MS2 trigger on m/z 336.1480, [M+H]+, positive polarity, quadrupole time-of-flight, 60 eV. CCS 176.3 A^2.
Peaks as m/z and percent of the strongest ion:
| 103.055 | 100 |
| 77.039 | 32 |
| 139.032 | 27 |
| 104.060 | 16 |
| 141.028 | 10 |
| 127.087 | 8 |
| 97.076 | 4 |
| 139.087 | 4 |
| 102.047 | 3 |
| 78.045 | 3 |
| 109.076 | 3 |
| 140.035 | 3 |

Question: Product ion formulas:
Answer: 139.032 C8H8Cl+, 127.087 C6H11N2O+, 103.055 C8H7+, 97.076 C5H9N2+, 77.039 C6H5+
Question: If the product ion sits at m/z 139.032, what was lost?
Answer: C9H15N3O2
Question: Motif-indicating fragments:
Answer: 77.039 = phenyl
Question: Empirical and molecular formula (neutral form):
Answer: C17H22ClN3O2
Question: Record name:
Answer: N-[1-(4-chlorophenyl)ethyl]-N-methyl-2-[(1,3,5-trimethyl-1H-pyrazol-4-yl)oxy]acetamide
Question: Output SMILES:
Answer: Cc1nn(C)c(C)c1OCC(=O)N(C)C(C)c1ccc(Cl)cc1
